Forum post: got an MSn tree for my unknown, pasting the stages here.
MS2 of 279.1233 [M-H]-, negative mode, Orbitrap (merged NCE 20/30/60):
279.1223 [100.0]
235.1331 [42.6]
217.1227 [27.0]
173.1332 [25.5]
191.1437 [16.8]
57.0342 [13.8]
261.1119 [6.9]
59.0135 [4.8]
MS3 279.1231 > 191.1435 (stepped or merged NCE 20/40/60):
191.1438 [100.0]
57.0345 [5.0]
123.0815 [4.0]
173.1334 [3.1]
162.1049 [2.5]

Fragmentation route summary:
C15H19O5- -(C2O4)-> C13H19O-
Formula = C15H20O5
Class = Lipids and lipid-like molecules > Prenol lipids > Terpene lactones
Smiles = C=C1C(=O)OC2C1CCC(C)C1(CCC(=O)O1)C2(C)O
Reported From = Ambrosia tenuifolia, Ambrosia confertiflora, Ambrosia cordifolia, Ambrosia canescens and others
